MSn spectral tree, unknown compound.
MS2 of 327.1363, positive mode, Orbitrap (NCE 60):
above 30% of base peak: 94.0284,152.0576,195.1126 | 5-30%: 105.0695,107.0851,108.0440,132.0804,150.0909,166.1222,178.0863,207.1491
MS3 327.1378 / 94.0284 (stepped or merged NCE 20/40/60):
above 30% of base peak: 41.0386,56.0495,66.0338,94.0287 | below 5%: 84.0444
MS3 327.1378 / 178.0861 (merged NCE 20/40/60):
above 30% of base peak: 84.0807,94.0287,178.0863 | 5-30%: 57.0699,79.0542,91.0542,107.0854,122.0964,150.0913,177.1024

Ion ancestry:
C15H23N2O4S+, minus C10H19NO3S gives C5H4NO+
C15H23N2O4S+, minus C5H11NO2S gives C10H12NO2+
adduct	[M+H]+
formula	C15H22N2O4S
smiles	CC(C)Cc1cc(C(=O)NC2(C)CCS(=O)(=O)C2)cc(=O)[nH]1
